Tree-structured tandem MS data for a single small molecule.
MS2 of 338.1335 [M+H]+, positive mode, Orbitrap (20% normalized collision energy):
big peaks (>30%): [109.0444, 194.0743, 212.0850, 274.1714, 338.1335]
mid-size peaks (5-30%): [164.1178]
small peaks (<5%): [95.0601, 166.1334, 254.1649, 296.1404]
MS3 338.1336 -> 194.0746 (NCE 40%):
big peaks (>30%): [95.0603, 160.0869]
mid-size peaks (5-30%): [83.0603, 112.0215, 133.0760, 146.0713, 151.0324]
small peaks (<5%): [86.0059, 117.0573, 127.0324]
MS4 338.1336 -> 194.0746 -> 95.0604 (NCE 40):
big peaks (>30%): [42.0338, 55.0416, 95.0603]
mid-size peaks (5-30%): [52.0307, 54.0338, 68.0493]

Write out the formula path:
C16H21FN3O2S+ -(C7H9FO2)-> C9H12N3S+ -(C4H5NS)-> C5H7N2+
formula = C16H20FN3O2S
smiles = Cn1ccc(C2CCCN(S(=O)(=O)Cc3ccccc3F)C2)n1
